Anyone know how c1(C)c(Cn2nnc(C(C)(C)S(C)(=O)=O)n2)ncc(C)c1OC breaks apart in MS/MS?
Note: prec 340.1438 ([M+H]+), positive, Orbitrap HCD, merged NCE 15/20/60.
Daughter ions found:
dominant (30-100%) | 312.1376, 233.1522, 136.0754 [C8H10NO+]
intermediate (5-30%) | 340.1434 [C14H22N5O3S+], 165.1021, 151.0990 [C9H13NO+], 150.0912 [C9H12NO+], 121.0883 [C8H11N+], 55.0540
minor (0-5%) | 232.1445, 204.1382, 191.1178, 174.0913, 168.1018, 154.0860, 149.0707, 122.0961 [C8H12N+], 120.0805 [C8H10N+], 106.0648 [C7H8N+], 79.0539
